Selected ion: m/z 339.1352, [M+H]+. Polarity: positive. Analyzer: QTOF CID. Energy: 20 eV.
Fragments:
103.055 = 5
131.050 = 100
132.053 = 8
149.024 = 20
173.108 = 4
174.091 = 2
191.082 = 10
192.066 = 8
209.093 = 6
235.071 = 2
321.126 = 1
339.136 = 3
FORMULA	C19H18N2O4
SMILES	O=C1CC(c2ccccc2)N(C(=O)c2ccc(C(=O)O)cc2)CCN1
